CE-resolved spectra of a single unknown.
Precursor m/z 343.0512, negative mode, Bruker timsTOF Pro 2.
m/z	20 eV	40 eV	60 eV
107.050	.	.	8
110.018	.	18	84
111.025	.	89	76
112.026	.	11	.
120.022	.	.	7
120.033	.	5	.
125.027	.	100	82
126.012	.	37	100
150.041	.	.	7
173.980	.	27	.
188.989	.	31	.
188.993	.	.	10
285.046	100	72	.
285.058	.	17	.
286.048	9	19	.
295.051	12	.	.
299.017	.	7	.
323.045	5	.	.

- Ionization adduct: [M-H]-
- Annotate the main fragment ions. 295.051 C11H11N4O4S-, 285.046 C10H10FN4O3S-, 111.025 C6H4FO-
- Which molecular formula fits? C12H13FN4O5S
- Output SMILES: Cn1nncc1CNS(=O)(=O)c1ccc(OCC(=O)O)c(F)c1
